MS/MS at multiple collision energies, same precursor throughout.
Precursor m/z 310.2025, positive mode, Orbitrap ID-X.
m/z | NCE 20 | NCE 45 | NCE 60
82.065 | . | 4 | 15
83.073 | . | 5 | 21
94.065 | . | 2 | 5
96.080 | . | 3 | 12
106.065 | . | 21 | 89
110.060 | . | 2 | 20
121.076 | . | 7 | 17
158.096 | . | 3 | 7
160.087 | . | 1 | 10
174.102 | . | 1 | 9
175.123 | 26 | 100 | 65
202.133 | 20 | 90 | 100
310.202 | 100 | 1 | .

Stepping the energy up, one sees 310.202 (C18H24N5+) lose its lead to 202.133 (C12H16N3+).
Question: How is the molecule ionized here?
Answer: [M+H]+
Question: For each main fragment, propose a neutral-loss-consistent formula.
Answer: 202.133 C12H16N3+; 175.123 C11H15N2+; 121.076 C7H9N2+; 106.065 C7H8N+; 96.080 C6H10N+; 83.073 C5H9N+; 82.065 C5H8N+
Question: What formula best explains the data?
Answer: C18H23N5
Question: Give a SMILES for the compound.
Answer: C(c1ccccn1)N1CCCC(Nc2ncnc3c2CCC3)C1
Question: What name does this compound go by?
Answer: N-{5H,6H,7H-CYCLOPENTA[D]PYRIMIDIN-4-YL}-1-[(PYRIDIN-2-YL)METHYL]PIPERIDIN-3-AMINE
